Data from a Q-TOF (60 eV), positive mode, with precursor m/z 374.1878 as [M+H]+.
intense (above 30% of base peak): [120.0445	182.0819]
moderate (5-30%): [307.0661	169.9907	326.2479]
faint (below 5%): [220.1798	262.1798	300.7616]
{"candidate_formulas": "C20H24FN3O3 (+0.9 ppm), C14H25FN7O2P (+3.7 ppm), C16H30ClF2NO4 (-7.0 ppm), C10H28N7O6P (-9.0 ppm); 70 CHNOPSFCl formulas within 10 ppm", "formula": "C20H24FN3O3", "smiles": "CC(=O)NCc1cc(OC2CCN(CCOc3ccc(F)cc3)C2)ccn1"}
